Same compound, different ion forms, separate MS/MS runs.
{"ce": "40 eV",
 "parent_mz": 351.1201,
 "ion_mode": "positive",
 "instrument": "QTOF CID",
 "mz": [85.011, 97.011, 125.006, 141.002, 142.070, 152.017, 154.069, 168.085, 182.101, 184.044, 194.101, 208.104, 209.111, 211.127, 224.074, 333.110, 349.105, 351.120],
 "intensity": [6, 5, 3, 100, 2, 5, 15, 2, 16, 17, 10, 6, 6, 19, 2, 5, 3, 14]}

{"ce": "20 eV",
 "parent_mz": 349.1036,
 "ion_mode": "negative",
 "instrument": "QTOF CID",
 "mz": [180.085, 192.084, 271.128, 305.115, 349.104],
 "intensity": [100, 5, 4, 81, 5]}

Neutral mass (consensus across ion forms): 350.1128 from 351.1201 as [M+H]+, 350.1109 from 349.1036 as [M-H]-
{"formula": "C17H22N2O2S2", "fragments": "from the [M-H]- precursor, 305.115 C16H21N2S2-; 180.085 C10H14NS-", "smiles": "CC(C)c1csc(C2CCCN(Cc3ccsc3C(=O)O)C2)n1"}
